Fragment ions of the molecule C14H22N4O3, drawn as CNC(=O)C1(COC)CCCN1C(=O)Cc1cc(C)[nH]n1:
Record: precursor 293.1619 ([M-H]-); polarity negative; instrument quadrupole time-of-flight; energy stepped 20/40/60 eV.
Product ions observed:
large, 30-100%: 171.1139 [C8H15N2O2-] / 121.0408 [C6H5N2O-] / 95.0614 [C5H7N2-] | medium, 5-30%: 293.1617 [C14H21N4O3-] / 262.1204 [C13H16N3O3-] / 93.0459 [C5H5N2-] | small, 0-5%: 139.0886 [C7H11N2O-]
